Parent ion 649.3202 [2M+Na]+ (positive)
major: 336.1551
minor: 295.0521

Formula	C15H19N7O
Fragments	336.1551 C15H19N7NaO+
Instrument	Bruker timsTOF Pro 2
Collision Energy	20/40/60 eV combined
Ccs	250.8
